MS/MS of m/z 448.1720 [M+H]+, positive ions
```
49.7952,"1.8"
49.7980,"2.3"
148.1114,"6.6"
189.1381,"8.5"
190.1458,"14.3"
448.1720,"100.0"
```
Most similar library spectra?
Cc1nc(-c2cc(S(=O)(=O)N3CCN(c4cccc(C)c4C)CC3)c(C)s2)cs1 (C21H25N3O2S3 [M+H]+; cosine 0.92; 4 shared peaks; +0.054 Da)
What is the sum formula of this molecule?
C22H29N3O3S2
Formula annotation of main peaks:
190.1458 C12H18N2+; 189.1381 C12H17N2+; 148.1114 C10H14N+
Which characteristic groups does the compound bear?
amide, aniline nitrogen, sulfonamide, benzene ring, piperazine, thiophene
Proposed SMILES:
CCC(=O)N1CCc2sc(S(=O)(=O)N3CCN(c4cc(C)ccc4C)CC3)cc2C1
State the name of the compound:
1-(2-{[4-(2,5-DIMETHYLPHENYL)PIPERAZIN-1-YL]SULFONYL}-4H,5H,6H,7H-THIENO[3,2-C]PYRIDIN-5-YL)PROPAN-1-ONE
Instrument:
Orbitrap ID-X
Which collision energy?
NCE 20
